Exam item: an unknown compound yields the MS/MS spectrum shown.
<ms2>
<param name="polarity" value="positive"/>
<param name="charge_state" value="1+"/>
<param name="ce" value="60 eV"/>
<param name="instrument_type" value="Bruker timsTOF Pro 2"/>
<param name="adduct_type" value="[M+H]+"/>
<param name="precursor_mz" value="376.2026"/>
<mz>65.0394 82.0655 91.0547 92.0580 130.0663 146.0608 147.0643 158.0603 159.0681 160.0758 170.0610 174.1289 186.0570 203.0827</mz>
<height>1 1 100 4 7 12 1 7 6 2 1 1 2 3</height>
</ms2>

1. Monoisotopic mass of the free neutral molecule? 375.1947
2. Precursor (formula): C23H26N3O2+
3. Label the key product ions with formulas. 159.0681 C10H9NO+, 158.0603 C10H8NO+, 146.0608 C9H8NO+, 130.0663 C9H8N+, 91.0547 C7H7+
4. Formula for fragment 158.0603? C10H8NO+
5. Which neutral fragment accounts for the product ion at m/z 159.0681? C13H17N2O
6. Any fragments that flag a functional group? 91.0547 = benzyl/tropylium
7. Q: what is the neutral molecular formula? C23H25N3O2
8. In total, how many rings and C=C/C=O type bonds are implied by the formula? 13
9. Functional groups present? amide, tertiary amine, benzene ring, pyridine, piperidine
10. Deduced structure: C1CN(Cc2ccccc2)CCC1NC(=O)Cn1ccc(=O)c2ccccc21
11. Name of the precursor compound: N-(1-benzylpiperidin-4-yl)-2-(4-oxo-1,4-dihydroquinolin-1-yl)acetamide
